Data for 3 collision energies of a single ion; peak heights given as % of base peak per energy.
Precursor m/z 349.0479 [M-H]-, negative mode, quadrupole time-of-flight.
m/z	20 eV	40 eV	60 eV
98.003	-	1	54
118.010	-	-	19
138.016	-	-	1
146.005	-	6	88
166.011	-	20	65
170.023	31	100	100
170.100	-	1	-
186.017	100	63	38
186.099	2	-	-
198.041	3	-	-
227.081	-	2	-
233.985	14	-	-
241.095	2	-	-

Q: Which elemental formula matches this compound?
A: C13H13F3N2O4S
Q: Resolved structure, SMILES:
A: N#Cc1cc(C(F)(F)F)ccc1S(=O)(=O)N(CCC)CC(=O)O
